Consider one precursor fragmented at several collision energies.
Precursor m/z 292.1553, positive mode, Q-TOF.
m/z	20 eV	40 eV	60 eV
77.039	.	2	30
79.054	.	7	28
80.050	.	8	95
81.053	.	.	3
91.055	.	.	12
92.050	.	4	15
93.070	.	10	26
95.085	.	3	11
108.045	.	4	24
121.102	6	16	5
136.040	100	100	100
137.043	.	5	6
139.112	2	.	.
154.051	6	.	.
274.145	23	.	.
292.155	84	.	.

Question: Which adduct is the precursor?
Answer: [M+H]+
Question: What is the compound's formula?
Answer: C16H21NO4
Question: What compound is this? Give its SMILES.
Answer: O=C(CCC1CCCCC1)Nc1ccc(C(=O)O)c(O)c1
Question: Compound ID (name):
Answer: 4-(3-cyclohexylpropanamido)-2-hydroxybenzoic acid
